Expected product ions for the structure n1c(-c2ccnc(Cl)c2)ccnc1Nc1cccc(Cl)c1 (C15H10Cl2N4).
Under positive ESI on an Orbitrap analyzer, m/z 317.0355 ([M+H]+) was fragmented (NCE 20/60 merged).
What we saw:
strong (>30%): 317.0355 [C15H11Cl2N4+] 281.0588 [C15H10ClN4+]
medium (5-30%): 127.0182 [C6H6ClN+] 245.0820 [C15H9N4+]
weak (<5%): 138.0104 139.0056 190.0166 [C9H5ClN3+] 282.0665 [C15H11ClN4+]
